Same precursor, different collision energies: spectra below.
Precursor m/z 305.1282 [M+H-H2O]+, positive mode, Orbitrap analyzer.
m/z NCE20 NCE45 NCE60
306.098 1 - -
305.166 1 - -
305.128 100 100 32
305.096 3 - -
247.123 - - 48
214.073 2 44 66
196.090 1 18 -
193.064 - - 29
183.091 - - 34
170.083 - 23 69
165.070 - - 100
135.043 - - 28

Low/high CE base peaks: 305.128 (C19H17N2O2+) / 165.070 (C13H9+).
1. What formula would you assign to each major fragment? 247.123 C17H15N2+; 214.073 C12H10N2O2+; 193.064 C14H9O+; 183.091 C12H11N2+; 170.083 C11H10N2+; 165.070 C13H9+; 135.043 C8H7O2+
2. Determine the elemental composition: C19H18N2O3
3. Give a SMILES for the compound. c1ccccc1C(O)(Cc1nccn1C)c1ccc2c(c1)OCO2
